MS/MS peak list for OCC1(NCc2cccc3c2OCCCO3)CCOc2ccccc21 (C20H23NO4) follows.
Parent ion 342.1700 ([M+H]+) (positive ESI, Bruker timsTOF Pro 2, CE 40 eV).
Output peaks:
163.076 (100), 145.065 (58), 135.081 (5), 135.044 (19), 133.065 (3), 127.054 (4), 117.070 (35), 115.055 (4), 107.049 (44), 91.054 (6), 79.055 (3), 77.040 (2)
Collision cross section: 178.8
